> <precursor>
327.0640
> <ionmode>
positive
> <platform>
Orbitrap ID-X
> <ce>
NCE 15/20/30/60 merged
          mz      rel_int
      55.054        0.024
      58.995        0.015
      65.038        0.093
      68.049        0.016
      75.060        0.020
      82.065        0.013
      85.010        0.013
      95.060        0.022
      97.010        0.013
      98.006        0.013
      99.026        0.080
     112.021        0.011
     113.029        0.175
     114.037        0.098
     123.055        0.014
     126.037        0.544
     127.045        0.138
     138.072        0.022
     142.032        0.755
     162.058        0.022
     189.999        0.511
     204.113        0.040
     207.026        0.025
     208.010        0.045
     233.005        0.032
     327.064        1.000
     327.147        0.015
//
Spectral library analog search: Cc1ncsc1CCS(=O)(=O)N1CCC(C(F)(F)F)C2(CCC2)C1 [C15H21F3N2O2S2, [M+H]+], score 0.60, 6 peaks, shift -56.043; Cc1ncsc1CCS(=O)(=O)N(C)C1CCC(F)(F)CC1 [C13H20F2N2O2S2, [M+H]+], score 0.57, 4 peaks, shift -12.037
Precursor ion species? [M+H]+
Write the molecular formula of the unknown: C11H16F2N2O3S2
Main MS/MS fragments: 233.005 C7H9N2O3S2+, 189.999 C6H8NO2S2+, 127.045 C6H9NS+, 126.037 C6H8NS+, 114.037 C5H8NS+, 113.029 C5H7NS+
Any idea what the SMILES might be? S(=O)(=O)(CCc1scnc1C)NC(=O)C(C)C(C)(F)F
